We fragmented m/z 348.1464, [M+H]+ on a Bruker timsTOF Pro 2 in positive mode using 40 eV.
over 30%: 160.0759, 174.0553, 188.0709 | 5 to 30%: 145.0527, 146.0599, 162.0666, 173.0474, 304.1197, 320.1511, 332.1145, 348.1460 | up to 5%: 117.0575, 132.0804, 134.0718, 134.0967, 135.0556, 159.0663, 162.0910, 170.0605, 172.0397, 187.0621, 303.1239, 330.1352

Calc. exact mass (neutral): 347.1382
What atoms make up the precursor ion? C19H18N5O2+
Major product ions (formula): 332.1145 C18H14N5O2+; 320.1511 C18H18N5O+; 188.0709 C11H10NO2+; 174.0553 C10H8NO2+; 160.0759 C10H10NO+
From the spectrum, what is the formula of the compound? C19H17N5O2
Anyone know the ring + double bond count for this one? 14
Which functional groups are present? amide, lactam, benzene ring
Structure, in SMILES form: CC1(C)C(=O)Nc2ccc(C(=O)Nc3ccc(-n4cncn4)cc3)cc21
